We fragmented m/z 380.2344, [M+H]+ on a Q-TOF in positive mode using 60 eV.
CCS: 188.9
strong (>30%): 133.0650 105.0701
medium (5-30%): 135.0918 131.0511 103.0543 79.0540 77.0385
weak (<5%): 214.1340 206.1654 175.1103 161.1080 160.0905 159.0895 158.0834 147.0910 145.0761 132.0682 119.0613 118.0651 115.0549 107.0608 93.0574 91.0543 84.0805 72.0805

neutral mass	379.2260
formula	C23H29N3O2
precursor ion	C23H30N3O2+
rdbe	11
smiles	CCN1CCN(c2ccccc2NC(=O)CC2CCOc3ccccc32)CC1
